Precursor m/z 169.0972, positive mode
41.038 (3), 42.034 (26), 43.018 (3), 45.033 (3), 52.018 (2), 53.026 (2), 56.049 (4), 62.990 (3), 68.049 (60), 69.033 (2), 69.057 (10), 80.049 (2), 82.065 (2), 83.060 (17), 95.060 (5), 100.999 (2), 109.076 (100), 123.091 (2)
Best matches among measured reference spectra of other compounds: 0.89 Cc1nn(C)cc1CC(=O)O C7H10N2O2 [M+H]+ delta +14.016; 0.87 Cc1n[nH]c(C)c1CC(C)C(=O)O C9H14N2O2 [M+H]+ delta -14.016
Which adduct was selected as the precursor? [M+H]+
Molecular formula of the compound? C8H12N2O2
What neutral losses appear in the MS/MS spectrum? C2H4O2 (acetic acid) to 109.076
Translate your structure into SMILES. Cc1n[nH]c(C)c1CCC(=O)O
Which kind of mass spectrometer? Orbitrap ID-X
Which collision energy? 60% (normalized)
